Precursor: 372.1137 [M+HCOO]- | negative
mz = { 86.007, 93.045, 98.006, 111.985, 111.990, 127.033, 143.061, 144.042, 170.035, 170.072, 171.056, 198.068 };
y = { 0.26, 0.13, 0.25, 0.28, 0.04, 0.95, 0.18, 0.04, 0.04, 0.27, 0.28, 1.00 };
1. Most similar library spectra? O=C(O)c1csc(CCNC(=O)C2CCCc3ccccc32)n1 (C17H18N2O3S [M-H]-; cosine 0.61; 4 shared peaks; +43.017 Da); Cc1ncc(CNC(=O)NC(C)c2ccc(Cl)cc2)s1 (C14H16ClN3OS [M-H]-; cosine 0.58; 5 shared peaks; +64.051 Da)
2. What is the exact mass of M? 327.1154
3. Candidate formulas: C16H17N5OS (+0.4 ppm), C8H19ClFN9S (-0.5 ppm), C11H20F2N3O4P (-1.4 ppm), C15H21NO5S (+4.4 ppm), C17H18N3O2P (+5.6 ppm); 47 CHNOPSFCl formulas within 10 ppm
4. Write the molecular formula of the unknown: C16H17N5OS
5. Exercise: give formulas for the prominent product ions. 198.068 C11H8N3O-; 127.033 C5H7N2S-; 98.006 C4H4NS-; 86.007 C3H4NS-
6. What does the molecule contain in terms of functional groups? urea, benzene ring, pyrazole, thiazole
7. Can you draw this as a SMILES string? Cc1ncc(CNC(=O)NCc2cccc(-n3cccn3)c2)s1
8. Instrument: Bruker timsTOF Pro 2
9. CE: 40 eV
10. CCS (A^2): 186.7
